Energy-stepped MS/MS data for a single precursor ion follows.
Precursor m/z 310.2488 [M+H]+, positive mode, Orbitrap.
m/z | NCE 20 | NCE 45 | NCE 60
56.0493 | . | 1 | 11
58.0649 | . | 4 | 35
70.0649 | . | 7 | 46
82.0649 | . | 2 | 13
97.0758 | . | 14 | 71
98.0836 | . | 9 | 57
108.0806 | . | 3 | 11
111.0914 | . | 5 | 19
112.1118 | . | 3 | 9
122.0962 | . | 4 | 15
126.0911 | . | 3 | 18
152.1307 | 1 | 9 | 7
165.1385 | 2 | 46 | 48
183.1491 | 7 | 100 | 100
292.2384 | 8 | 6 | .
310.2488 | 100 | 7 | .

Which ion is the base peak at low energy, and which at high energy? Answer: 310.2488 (C17H32N3O2+) and 183.1491 (C10H19N2O+), respectively.
fragments: 183.1491 C10H19N2O+; 165.1385 C10H17N2+; 126.0911 C7H12NO+; 122.0962 C8H12N+; 111.0914 C6H11N2+; 108.0806 C7H10N+; 98.0836 C5H10N2+; 97.0758 C5H9N2+
formula: C17H31N3O2
smiles: O=C(CN1CCN(CC(O)C2CC2)CC1)N1CCCCCC1
